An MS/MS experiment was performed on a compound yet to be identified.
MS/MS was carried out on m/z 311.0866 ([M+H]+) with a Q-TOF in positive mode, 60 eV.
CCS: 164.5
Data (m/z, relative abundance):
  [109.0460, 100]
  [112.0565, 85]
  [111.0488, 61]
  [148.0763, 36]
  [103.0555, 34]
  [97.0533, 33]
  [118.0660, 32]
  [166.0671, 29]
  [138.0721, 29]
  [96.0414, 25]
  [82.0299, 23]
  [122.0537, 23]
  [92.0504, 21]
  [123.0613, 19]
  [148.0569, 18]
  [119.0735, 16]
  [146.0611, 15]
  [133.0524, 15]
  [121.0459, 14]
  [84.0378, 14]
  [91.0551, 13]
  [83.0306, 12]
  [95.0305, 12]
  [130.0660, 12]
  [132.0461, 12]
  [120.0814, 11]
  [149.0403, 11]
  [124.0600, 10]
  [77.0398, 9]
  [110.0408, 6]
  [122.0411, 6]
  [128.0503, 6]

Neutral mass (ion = [M+H]+): 311.0866 - 1.0073 = 310.0793 Da.
formula_candidates=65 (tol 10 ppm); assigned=C14H15FN2O3S; error=+1.9 ppm; rdbe=8
Candidate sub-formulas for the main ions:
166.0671 C9H9FNO+, loss of C5H7NO2S
148.0569 C9H7FN+, loss of C5H9NO3S
138.0721 C8H9FN+, loss of C6H7NO3S
133.0524 C8H7NO+, loss of C6H9FNO2S
119.0735 C8H9N+, loss of C6H7FNO3S
112.0565 C6H7FN+, loss of C8H9NO3S
109.0460 C7H6F+, loss of C7H10N2O3S; fluorobenzyl
97.0533 C5H7NO+, loss of C9H9FNO2S
95.0305 C6H4F+, loss of C8H12N2O3S
Which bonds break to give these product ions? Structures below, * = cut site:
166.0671 *C(C)C(=O)Nc1ccccc1F
112.0565 *Nc1ccccc1F
97.0533 *Cc1cc(C)on1
95.0305 *c1ccccc1F
Formula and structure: C14H15FN2O3S; Cc1cc(CS(=O)C(C)C(=O)Nc2ccccc2F)no1
